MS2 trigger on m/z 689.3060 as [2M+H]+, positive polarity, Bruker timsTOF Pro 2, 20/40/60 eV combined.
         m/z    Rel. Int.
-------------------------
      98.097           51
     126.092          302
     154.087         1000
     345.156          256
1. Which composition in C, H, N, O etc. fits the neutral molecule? C17H20N4O4
2. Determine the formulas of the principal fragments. 345.156 C17H21N4O4+, 154.087 C8H12NO2+, 126.092 C7H12NO+
3. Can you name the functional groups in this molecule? ester, amide, lactam, methoxy, benzene ring, pyrazole
4. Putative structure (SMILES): COC(=O)c1n[nH]c2ccc(NC(=O)CN3CCCCCC3=O)cc12
